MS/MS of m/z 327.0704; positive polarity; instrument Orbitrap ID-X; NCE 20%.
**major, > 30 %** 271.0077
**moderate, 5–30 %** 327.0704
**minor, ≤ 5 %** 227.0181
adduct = [M+H]+
formula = C14H19BrN2O2
fragments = 271.0077 C10H12BrN2O2+
neutral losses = C4H8 (butene) to 271.0077
smiles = CC(C)(C)OC(=O)N1CCCC1c1cncc(Br)c1
